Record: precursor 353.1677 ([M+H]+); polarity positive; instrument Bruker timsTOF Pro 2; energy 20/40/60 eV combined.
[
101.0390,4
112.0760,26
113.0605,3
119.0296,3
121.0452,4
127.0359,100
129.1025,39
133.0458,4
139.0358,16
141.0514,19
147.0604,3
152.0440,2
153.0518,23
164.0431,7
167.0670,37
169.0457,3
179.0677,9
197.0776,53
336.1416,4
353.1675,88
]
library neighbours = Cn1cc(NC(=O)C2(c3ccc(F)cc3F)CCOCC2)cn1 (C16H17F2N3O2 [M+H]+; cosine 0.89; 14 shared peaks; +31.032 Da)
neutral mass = 352.1598
formula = C18H22F2N2O3
fragments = 197.0776 C11H11F2O+, 167.0670 C10H9F2+, 129.1025 C6H13N2O+, 127.0359 C7H5F2+, 112.0760 C6H10NO+
smiles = N1C(=O)CCC(NC(=O)C2(c3ccc(F)cc3F)CCOCC2)C1C
name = 4-(2,4-difluorophenyl)-N-(2-methyl-6-oxopiperidin-3-yl)oxane-4-carboxamide
